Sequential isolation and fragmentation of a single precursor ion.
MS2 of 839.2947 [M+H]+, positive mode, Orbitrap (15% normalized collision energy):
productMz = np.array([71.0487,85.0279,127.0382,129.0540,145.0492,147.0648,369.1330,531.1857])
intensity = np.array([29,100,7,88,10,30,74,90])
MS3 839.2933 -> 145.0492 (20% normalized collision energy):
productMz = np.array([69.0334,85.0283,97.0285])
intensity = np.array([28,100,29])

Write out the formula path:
C39H51O20+ -(C33H42O16)-> C6H9O4+
{"formula": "C39H50O20", "np_class": "Shikimates and Phenylpropanoids / Flavonoids / Flavonols", "name": "Epimedin A", "smiles": "COc1ccc(-c2oc3c(CC=C(C)C)c(OC4OC(CO)C(O)C(O)C4O)cc(O)c3c(=O)c2OC2OC(C)C(O)C(O)C2OC2OC(CO)C(O)C(O)C2O)cc1", "main_genus": "Epimedium"}
